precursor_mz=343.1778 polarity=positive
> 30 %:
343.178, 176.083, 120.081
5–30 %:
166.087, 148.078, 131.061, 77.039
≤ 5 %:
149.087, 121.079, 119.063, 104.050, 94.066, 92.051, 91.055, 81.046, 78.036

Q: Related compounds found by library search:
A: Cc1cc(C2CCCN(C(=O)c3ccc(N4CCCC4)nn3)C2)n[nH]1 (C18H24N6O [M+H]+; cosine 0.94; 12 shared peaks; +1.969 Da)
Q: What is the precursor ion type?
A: [M+H]+
Q: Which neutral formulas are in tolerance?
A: C11H22N10OS (+1.9 ppm), C18H22N4O3 (+3.9 ppm), C12H23N8O2P (+6.9 ppm), C13H22F4N4O2 (+7.7 ppm); 46 CHNOPSFCl formulas within 10 ppm
Q: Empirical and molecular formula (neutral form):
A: C18H22N4O3
Q: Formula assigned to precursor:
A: C18H23N4O3+
Q: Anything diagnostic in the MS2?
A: 77.039 = phenyl
Q: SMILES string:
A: COc1ccc(N(C)C(=O)c2ccc(N3CCCC3)nn2)cc1OC
Q: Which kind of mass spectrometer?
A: Bruker timsTOF Pro 2
Q: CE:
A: stepped 20/40/60 eV
